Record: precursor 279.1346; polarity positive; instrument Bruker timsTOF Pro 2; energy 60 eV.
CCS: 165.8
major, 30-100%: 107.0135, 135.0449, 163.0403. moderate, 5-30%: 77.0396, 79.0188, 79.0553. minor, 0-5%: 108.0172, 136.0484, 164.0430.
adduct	[M+H]+
formula	C14H18N2O4
smiles	O1CCOc2cc(C(=O)N3CCOC(CN)C3)ccc21
name	1-[4-(2,3-dihydro-1,4-benzodioxine-6-carbonyl)morpholin-2-yl]methanamine
